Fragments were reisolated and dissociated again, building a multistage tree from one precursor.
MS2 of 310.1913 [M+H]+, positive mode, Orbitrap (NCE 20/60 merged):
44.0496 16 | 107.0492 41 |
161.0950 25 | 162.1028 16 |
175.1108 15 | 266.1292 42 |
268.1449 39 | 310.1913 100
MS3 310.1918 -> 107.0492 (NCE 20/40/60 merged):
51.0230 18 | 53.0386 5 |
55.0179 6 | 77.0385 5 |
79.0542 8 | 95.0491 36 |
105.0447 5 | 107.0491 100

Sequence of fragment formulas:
C19H24N3O+ -(C12H17N3)-> C7H7O+
1. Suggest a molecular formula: C19H23N3O
2. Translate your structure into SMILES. CC(C)Oc1ccc(Cc2ccc(NC3=NCCN3)cc2)cc1
